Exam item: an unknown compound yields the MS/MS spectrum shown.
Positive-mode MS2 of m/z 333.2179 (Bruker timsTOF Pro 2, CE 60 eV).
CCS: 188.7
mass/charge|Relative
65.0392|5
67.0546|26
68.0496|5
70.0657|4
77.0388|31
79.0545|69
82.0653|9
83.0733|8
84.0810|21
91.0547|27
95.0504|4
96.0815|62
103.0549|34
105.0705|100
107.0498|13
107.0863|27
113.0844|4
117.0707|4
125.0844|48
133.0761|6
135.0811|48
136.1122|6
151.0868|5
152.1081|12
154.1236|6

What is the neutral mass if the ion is [M+H]+? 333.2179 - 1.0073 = 332.2106 Da.
Mass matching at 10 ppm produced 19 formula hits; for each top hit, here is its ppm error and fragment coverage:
C12H28N8OS -0.2 ppm, 92%
C19H28N2O3 +1.9 ppm, 100%
C15H24N8O +10.0 ppm, 100%
In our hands C19H28N2O3 and C15H24N8O covered the product ions equally; we went with C19H28N2O3 (+1.9 ppm, RDBE 7).
Reading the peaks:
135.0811 C9H11O+, loss of C10H18N2O2
125.0844 C7H11NO+, loss of C12H18NO2
105.0705 C8H9+, loss of C11H20N2O3
103.0549 C8H7+, loss of C11H22N2O3
96.0815 C6H10N+, loss of C13H19NO3
79.0545 C6H7+, loss of C13H22N2O3
77.0388 C6H5+, loss of C13H24N2O3; phenyl
Spectrum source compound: CCc1ccc(OCC(=O)NC2CCCC2N2CCC(O)C2)cc1, C19H28N2O3.
